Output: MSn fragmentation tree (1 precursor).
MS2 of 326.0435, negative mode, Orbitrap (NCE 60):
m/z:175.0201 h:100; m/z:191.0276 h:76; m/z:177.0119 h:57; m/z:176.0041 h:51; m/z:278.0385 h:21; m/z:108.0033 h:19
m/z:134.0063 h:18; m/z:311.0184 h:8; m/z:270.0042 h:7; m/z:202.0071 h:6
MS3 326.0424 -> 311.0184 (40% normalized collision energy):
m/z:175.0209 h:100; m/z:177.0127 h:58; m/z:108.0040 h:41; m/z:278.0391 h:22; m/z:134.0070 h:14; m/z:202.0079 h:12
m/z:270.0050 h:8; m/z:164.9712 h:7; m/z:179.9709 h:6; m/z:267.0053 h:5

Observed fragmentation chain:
C16H12N3OS2- -(CH3)-> C15H9N3OS2-
By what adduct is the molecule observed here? [M-H]-. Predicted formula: C16H13N3OS2. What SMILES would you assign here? n1ccccc1-c1csc(NC(=O)c2cccc(SC)c2)n1.
